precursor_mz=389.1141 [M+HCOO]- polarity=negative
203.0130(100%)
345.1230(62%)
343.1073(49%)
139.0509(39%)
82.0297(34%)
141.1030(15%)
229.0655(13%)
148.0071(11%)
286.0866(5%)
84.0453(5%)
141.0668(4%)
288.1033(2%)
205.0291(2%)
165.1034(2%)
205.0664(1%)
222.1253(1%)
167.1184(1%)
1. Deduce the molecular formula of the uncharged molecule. C13H20N4O5S
2. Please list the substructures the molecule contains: amide; sulfonamide; piperidine; pyrimidine
3. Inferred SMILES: CNC(=O)C1CCCCN1S(=O)(=O)c1cn(C)c(=O)n(C)c1=O
4. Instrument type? Bruker timsTOF Pro 2
5. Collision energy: 20/40/60 eV combined
6. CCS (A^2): 178.6
